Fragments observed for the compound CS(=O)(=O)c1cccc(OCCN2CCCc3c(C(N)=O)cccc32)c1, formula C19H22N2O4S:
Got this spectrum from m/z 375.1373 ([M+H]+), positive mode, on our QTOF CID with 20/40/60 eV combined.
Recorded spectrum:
    358.1125,100.0 <C19H20NO4S+>
    132.0815,12.2 <C9H10N+>
    287.0985,11.3
    375.1387,9.7 <C19H23N2O4S+>
    145.0892,6.4 <C10H11N+>
    133.0889,6.2 <C9H11N+>
    172.0766,5.4 <C11H10NO+>
    130.0660,5.3 <C9H8N+>
